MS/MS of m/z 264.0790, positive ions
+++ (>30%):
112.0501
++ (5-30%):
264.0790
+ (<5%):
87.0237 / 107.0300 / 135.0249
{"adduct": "[M+H]+", "formula": "C9H11F2N3O4", "fragments": "112.0501 C4H6N3O+", "class": "Pyrimidine nucleosides / Pyrimidine 2-deoxyribonucleosides", "name": "gemcitabine", "smiles": "Nc1ccn(C2OC(CO)C(O)C2(F)F)c(=O)n1", "instrument": "Orbitrap ID-X", "collision_energy": "NCE 20"}
